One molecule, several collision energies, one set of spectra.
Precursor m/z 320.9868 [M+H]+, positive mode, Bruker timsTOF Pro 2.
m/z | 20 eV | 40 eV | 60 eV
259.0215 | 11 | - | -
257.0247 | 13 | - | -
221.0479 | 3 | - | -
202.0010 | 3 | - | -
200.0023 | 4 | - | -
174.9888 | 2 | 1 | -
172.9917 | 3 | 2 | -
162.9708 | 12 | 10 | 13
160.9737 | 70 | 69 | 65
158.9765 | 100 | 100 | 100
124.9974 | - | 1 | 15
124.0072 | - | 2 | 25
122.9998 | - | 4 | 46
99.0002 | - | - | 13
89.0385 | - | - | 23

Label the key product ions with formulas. 158.9765 C7H5Cl2+, 122.9998 C7H4Cl+, 89.0385 C7H5+
Molecular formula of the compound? C11H10Cl2N2O3S
SMILES: Cc1noc(CS(=O)(=O)Cc2ccc(Cl)cc2Cl)n1
